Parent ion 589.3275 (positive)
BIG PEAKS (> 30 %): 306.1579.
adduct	[2M+Na]+
formula	C17H21N3O
instrument	Bruker timsTOF Pro 2
collision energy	stepped 20/40/60 eV
ccs	261.0
